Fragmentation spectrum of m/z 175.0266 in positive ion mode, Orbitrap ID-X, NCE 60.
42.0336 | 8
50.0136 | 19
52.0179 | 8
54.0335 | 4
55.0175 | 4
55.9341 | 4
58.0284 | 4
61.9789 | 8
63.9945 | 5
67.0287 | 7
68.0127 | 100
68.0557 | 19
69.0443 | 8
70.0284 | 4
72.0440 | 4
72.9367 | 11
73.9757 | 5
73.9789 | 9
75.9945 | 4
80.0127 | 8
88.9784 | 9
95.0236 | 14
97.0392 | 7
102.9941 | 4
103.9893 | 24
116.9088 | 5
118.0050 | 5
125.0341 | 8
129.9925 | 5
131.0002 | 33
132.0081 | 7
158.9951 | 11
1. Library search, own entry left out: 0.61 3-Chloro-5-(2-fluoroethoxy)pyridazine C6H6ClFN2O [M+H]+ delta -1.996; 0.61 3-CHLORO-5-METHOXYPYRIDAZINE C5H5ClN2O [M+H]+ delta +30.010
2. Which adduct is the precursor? [M+H]+
3. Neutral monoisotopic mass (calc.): 174.0196
4. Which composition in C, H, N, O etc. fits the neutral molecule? C6H7ClN2O2
5. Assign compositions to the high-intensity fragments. 158.9951 C5H4ClN2O2+, 132.0081 C4H5ClN2O+, 131.0002 C4H4ClN2O+, 129.9925 C4H3ClN2O+, 125.0341 C5H5N2O2+, 97.0392 C4H5N2O+, 95.0236 C4H3N2O+
6. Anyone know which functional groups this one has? methoxy, aryl chloride
7. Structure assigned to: 6-CHLORO-3,4-DIMETHOXYPYRIDAZINE
8. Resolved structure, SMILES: COc1cc(Cl)nnc1OC
